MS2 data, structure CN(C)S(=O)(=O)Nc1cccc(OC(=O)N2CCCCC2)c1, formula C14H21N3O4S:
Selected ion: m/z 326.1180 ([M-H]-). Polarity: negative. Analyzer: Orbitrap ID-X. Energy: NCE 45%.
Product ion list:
strong (>30%): 128.0710 [C6H10NO2-] 218.1054 [C12H14N2O2-]
medium (5-30%): 326.1177 [C14H20N3O4S-]
weak (<5%): 219.1131 [C12H15N2O2-]
